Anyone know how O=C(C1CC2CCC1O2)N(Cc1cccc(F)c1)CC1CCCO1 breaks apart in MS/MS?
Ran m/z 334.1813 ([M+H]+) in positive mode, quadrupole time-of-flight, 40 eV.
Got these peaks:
67.055  3 C5H7+ / 69.070  2 C5H9+ / 77.039  9 C6H5+ / 79.054  33 C6H7+ / 81.034  20 C5H5O+ / 83.049  4 C5H7O+ / 85.065  7 C5H9O+ / 95.050  3 / 97.065  12 C6H9O+ / 100.076  2 C5H10NO+ / 109.046  100 C7H6F+ / 125.060  4 C7H9O2+ / 192.118  3 C12H15FN+ / 210.129  56 C12H17FNO+ / 334.181  3 C19H25FNO3+
